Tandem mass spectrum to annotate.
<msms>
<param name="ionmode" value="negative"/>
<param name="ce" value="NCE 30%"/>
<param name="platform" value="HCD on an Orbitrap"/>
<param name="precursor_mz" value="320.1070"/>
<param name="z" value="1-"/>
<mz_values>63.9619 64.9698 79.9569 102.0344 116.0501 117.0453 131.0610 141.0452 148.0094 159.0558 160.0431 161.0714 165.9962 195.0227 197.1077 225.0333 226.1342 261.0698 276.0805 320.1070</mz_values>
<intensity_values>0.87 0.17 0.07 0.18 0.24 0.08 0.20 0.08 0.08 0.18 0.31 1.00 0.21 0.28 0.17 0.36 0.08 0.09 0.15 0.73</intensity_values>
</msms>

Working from [M-H]-: M = 320.1070 + 1.0073 = 321.1143 Da.
There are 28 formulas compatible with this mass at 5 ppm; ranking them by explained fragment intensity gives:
C15H19N3O3S -1.4 ppm, 100%
C9H20N7O2PS +1.9 ppm, 88%
C12H20FN3O4S -4.9 ppm, 84%
C7H21ClFN7O2S -2.3 ppm, 80%
Annotation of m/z 79.9569 as O3S- requires C15H19N3O3S; C9H20N7O2PS cannot supply it.
Fragment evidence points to C15H19N3O3S; deviation -1.4 ppm, 8 rings plus double bonds.
Proposed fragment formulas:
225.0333 C9H9N2O3S-, loss of C6H9N
195.0227 C8H7N2O2S-, loss of C7H11NO
161.0714 C9H9N2O-, loss of C6H9NO2S
160.0431 C6H10NO2S-, loss of C9H8N2O
63.9619 O2S-, loss of C15H18N3O
Explained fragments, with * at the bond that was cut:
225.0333 *S(=O)(=O)c1ccc(C#N)cc1NCCO
195.0227 *CNc1cc(C#N)ccc1S(*)(=O)=O
161.0714 *c1ccc(C#N)cc1NCCO
160.0431 *S(=O)(=O)N1CCCC2CC21
With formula C15H19N3O3S, the structure that explains the spectrum is O=S(=O)(c1ccc(C#N)cc1NCCO)N1CCCC2CC21.
